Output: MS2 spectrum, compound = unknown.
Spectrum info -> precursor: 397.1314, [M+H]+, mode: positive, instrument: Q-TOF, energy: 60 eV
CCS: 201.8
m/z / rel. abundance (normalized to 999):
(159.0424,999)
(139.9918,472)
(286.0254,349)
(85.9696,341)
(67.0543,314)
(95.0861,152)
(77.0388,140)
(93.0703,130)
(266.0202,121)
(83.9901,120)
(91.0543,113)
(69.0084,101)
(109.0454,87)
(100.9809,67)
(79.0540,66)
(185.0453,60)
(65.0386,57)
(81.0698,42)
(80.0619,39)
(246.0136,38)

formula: C18H19F3N4OS
name: 3-(cyclopropylmethyl)-N-(5-{[4-(trifluoromethyl)phenyl]methyl}-1,3,4-thiadiazol-2-yl)azetidine-1-carboxamide
smiles: O=C(Nc1nnc(Cc2ccc(C(F)(F)F)cc2)s1)N1CC(CC2CC2)C1
